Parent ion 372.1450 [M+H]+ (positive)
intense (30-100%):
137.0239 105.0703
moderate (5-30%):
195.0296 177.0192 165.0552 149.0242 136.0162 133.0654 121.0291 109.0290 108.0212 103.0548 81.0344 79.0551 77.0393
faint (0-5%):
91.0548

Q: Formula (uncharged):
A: C20H21NO6
Q: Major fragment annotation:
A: 149.0242 C8H5O3+, 137.0239 C7H5O3+, 105.0703 C8H9+
Q: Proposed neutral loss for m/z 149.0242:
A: C12H17NO3
Q: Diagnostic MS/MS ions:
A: 91.0548 = benzyl/tropylium, 77.0393 = phenyl
Q: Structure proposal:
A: N(C(=O)c1ccc(OCC(=O)O)c(OCC)c1)C1COc2ccccc2C1
Q: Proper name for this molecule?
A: 2-{4-[(3,4-dihydro-2H-1-benzopyran-3-yl)carbamoyl]-2-ethoxyphenoxy}acetic acid
Q: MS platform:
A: Bruker timsTOF Pro 2
Q: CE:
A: 60 eV
Q: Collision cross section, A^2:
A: 192.9
